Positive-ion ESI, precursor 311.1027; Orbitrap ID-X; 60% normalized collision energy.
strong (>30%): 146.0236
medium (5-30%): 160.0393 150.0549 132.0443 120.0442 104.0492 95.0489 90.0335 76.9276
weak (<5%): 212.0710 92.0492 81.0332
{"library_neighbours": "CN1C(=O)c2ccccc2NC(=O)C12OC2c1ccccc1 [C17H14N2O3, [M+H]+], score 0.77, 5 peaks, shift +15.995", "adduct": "[M+H]+", "candidate_formulas": "C17H14N2O4 (+0.2 ppm), C10H19F4O4P (-0.9 ppm), C11H20Cl2N4O2 (-2.9 ppm), C20H13F3 (-4.9 ppm), C14H21ClF2OS (-5.0 ppm); 28 CHNOPSFCl formulas within 5 ppm", "formula": "C17H14N2O4", "fragments": "160.0393 C9H6NO2+, 150.0549 C8H8NO2+, 146.0236 C8H4NO2+, 132.0443 C8H6NO+, 120.0442 C7H6NO+, 104.0492 C7H6N+, 95.0489 C6H7O+, 90.0335 C6H4N+", "smiles": "COC(=O)c1ccccc1NC(=O)Cc1noc2ccccc12"}
